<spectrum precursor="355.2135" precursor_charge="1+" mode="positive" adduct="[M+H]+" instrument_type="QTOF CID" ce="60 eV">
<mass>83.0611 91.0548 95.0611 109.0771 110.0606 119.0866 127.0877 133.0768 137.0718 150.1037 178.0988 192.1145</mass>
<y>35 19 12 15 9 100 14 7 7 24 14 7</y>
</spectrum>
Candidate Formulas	C20H26N4O2 (+1.8 ppm), C12H31ClN8S (-5.3 ppm), C20H31FO2S (+9.4 ppm), C8H23F5N10 (+9.9 ppm); 41 CHNOPSFCl formulas within 10 ppm
Formula	C20H26N4O2
Fragments	150.1037 C8H12N3+; 119.0866 C9H11+; 83.0611 C4H7N2+
Smiles	Cc1ccc(C)c(CC(=O)NC2CCC(=O)N(C)C2c2cncn2C)c1
